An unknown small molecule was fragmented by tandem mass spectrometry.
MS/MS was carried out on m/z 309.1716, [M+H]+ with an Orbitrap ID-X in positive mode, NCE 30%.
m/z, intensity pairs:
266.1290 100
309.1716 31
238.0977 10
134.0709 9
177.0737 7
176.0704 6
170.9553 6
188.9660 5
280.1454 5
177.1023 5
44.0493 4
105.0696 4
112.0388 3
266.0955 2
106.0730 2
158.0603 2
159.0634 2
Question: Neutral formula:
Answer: C18H20N4O
Question: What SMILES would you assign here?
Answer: CCOc1ccccc1-c1c(C#N)c(N)nc2c1CN(C)CC2
